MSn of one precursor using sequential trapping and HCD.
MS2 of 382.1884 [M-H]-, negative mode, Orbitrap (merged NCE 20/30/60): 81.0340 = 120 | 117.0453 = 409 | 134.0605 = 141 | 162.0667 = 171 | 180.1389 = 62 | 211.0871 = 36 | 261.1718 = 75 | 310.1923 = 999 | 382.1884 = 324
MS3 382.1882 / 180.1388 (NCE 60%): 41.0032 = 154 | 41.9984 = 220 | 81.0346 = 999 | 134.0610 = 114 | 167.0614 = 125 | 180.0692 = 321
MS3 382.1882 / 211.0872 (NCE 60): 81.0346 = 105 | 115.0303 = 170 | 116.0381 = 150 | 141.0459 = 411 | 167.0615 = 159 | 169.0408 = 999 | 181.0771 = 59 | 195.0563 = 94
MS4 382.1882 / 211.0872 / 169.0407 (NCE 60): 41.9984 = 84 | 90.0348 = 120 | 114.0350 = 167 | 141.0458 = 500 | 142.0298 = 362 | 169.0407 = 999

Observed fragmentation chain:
C20H24N5O3-, minus C9H6N4O2 gives C11H18NO-
Formula: C20H25N5O3. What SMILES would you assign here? CC1CCCN(C(=O)C(Cc2cn(-c3cncc(C(=O)O)c3)nn2)C2CC2)C1.
